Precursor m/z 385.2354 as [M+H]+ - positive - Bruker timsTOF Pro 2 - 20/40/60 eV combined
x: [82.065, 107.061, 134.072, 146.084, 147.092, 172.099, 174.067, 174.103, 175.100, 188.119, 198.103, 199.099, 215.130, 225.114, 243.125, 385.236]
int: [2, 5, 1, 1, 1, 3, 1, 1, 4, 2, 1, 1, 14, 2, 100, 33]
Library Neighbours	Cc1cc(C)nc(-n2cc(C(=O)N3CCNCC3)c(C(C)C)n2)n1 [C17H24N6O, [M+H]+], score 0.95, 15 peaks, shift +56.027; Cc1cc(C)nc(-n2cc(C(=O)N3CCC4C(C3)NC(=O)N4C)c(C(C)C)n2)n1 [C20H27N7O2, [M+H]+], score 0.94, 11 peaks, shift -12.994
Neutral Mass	384.2274
Formula	C20H28N6O2
Fragments	243.125 C13H15N4O+, 215.130 C12H15N4+, 107.061 C6H7N2+
Smiles	Cc1cc(C)nc(-n2cc(C(=O)N3CCC(CC(N)=O)CC3)c(C(C)C)n2)n1
Name	2-{1-[1-(4,6-dimethylpyrimidin-2-yl)-3-(propan-2-yl)-1H-pyrazole-4-carbonyl]piperidin-4-yl}acetamide
